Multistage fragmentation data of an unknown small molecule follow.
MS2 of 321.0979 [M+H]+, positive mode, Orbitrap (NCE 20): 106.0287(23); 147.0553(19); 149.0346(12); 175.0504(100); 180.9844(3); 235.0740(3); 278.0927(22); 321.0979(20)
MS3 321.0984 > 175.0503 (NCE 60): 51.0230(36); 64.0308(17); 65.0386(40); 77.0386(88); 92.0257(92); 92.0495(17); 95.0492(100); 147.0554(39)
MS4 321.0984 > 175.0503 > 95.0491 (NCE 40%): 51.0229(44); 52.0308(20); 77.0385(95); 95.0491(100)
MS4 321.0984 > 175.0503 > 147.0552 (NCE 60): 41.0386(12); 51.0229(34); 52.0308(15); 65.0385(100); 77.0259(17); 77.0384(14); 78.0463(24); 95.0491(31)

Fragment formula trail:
C17H13N4O3+ -(C8H6N2O)-> C9H7N2O2+ -(C3N2O)-> C6H7O+
C17H13N4O3+ -(C8H6N2O)-> C9H7N2O2+ -(CO)-> C8H7N2O+
Question: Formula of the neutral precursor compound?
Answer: C17H12N4O3
Question: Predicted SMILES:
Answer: COc1ccc(-c2noc(-c3cc(-c4cccnc4)on3)n2)cc1
